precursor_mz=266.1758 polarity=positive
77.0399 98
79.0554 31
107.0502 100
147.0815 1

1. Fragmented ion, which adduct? [M+H]+
2. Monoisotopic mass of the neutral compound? 265.1678
3. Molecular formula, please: C15H23NO3
4. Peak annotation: 107.0502 C7H7O+; 79.0554 C6H7+; 77.0399 C6H5+
5. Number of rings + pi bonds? 5
6. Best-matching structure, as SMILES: CC(C)(C)CC(CO)NC(=O)Cc1ccccc1O
7. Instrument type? Bruker timsTOF Pro 2
8. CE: 60 eV
